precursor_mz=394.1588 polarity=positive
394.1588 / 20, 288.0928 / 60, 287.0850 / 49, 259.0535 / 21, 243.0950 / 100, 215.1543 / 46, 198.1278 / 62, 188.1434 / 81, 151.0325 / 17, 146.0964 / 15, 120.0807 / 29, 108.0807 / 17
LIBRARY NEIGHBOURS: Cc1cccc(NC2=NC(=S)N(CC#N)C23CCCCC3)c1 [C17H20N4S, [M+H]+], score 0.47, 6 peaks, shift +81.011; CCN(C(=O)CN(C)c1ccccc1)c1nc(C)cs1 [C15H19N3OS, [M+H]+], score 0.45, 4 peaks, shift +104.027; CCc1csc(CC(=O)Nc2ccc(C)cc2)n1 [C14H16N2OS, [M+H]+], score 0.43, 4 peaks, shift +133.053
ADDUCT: [M+H]+
FORMULA: C22H23N3O2S
NAME: 3-{4-[(3-methylphenyl)imino]-2-thioxo-1,3-diazaspiro[4.5]dec-1-yl}benzoic acid
SMILES: Cc1cccc(NC2=NC(=S)N(c3cccc(C(=O)O)c3)C23CCCCC3)c1
INSTRUMENT: Orbitrap ID-X, MSn scans merged into one pseudo-MS2
COLLISION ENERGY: merged NCE 20/40/45/60
